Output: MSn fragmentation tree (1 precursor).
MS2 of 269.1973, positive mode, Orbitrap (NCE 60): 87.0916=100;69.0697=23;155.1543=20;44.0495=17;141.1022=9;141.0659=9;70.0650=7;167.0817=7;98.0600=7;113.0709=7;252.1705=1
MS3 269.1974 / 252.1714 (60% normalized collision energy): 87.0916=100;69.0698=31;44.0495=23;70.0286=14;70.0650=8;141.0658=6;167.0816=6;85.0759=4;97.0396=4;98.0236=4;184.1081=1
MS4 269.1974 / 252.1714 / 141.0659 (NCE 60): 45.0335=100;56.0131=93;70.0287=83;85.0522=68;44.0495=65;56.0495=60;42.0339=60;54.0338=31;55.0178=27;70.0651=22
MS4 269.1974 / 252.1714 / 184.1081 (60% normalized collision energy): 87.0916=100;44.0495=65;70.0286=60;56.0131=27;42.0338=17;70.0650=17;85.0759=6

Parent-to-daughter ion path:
C13H25N4O2+, minus H3N gives C13H22N3O2+, minus C7H13N gives C6H9N2O2+
C13H25N4O2+, minus H3N gives C13H22N3O2+, minus C5H8 gives C8H14N3O2+
adduct: [M+H]+
formula: C13H24N4O2
smiles: NC(=O)NCCC(=O)N1CCN(C2CCCC2)CC1
